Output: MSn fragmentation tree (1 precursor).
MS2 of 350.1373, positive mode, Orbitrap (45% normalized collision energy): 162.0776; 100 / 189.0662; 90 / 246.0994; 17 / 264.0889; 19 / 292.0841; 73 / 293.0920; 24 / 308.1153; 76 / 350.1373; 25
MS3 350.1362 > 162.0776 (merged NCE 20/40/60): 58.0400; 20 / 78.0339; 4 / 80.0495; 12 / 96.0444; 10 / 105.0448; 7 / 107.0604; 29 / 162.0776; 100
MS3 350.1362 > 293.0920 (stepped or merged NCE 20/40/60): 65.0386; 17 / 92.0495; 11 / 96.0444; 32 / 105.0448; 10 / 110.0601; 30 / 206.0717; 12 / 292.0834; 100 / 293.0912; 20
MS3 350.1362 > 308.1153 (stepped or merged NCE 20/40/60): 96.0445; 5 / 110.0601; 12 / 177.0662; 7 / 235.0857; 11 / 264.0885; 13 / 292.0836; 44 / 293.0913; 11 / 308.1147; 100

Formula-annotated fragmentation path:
C17H16N7O2+ -(C10H8N2O2)-> C7H8N5+
C17H16N7O2+ -(CH2N2)-> C16H14N5O2+
Which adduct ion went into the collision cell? [M+H]+
Formula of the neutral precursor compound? C17H15N7O2
Can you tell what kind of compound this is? Benzodiazines
Which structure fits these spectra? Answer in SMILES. COc1cc2ncnc(-n3nc(-c4ccccn4)nc3N)c2cc1OC
